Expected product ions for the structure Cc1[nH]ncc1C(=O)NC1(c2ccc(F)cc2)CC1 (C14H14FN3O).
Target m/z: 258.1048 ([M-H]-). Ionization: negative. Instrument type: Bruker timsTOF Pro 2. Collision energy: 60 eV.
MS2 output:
strong [above 30% of base peak] at m/z 81.0465.
medium [5-30%] at m/z 80.0386 / 95.0307 [C6H4F-] / 100.0194 [C7H2N-] / 106.0410 [C5H4N3-].
weak [below 5%] at m/z 128.0515 / 146.0405 [C9H5FN-].
CCS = 165.2
